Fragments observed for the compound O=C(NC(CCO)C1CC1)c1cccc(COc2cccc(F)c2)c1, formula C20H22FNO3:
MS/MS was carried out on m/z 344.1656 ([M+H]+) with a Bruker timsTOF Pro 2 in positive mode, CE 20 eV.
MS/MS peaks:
mid-size peaks (5-30%) | 79.055, 344.167 [C20H23FNO3+]
big peaks (above 30% of base peak) | 81.071 [C6H9+], 134.061 [C8H8NO+], 229.067 [C14H10FO2+], 246.093 [C14H13FNO2+]
Ion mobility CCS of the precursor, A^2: 183.2
